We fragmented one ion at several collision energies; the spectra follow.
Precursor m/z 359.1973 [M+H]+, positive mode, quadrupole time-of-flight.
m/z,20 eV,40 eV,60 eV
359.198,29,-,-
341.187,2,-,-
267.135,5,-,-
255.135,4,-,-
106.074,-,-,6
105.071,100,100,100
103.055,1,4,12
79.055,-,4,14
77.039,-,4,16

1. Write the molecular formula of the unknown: C20H26N2O4
2. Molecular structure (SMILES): Cc1ccc(CN2CC(C(=O)NC3CCC(C(=O)O)CC3)CC2=O)cc1
